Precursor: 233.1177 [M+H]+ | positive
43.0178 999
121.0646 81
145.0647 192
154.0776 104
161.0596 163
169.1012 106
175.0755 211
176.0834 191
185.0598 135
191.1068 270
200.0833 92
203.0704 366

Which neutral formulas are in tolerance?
C7H16N6OS (-0.9 ppm), C14H16O3 (+2.1 ppm), C11H17FO4 (-2.9 ppm), C12H18F2S (+3.0 ppm)
Based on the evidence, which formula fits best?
C14H16O3
Fragmentation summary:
203.0704 C12H11O3+; 191.1068 C12H15O2+; 43.0178 C2H3O+
NP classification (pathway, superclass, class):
Terpenoids / Meroterpenoids / Merohemiterpenoids
Canonical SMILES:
COc1cc2c(cc1C(C)=O)C=CC(C)(C)O2
What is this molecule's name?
Encecalin
Organism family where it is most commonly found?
Asteraceae
MS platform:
Orbitrap ID-X
Collision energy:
NCE 45
